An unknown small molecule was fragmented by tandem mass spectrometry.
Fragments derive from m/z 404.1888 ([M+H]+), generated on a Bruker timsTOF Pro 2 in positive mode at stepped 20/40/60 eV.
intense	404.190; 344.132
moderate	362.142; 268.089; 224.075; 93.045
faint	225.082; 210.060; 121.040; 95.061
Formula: C23H22FN5O
Smiles: Cc1cnc(C(=O)Nc2c(C)cccc2-c2nc3cc(F)ccc3n2C(C)C)cn1
Name: N-{2-[5-fluoro-1-(propan-2-yl)-1H-1,3-benzodiazol-2-yl]-6-methylphenyl}-5-methylpyrazine-2-carboxamide
